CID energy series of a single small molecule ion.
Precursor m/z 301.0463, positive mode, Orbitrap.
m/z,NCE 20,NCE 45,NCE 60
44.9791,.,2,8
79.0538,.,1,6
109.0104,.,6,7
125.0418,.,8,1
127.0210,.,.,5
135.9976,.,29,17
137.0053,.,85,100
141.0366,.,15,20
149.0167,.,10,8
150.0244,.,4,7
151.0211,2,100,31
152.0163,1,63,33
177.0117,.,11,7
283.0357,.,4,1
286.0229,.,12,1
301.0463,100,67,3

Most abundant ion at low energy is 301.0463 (C15H13N2OS2+); at high energy it is 137.0053 (C7H5OS+).
Adduct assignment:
[M+H]+
Peak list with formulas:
286.0229 C14H10N2OS2+; 177.0117 C8H5N2OS+; 152.0163 C7H6NOS+; 151.0211 C8H7OS+; 149.0167 C7H5N2S+; 137.0053 C7H5OS+; 135.9976 C7H4OS+
Best-fit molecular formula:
C15H12N2OS2
Deduced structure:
CSc1cccc(C(=O)Nc2ccc3scnc3c2)c1
